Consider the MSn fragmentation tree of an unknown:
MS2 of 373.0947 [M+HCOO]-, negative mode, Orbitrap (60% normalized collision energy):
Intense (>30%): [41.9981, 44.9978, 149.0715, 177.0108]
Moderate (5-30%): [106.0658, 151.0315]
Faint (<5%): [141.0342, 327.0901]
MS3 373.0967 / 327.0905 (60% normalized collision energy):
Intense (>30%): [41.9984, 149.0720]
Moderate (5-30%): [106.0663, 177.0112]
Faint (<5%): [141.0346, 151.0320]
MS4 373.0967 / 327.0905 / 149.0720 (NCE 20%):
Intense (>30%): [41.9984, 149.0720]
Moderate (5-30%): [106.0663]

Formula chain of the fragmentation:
C19H18ClN2O4-, minus CH2O2 gives C18H16ClN2O2-, minus C10H7ClO gives C8H9N2O-
Elemental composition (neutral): C18H17ClN2O2. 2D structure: c1(C(N)=O)cc(NC(=O)C2CC2c2ccc(Cl)cc2)ccc1C.
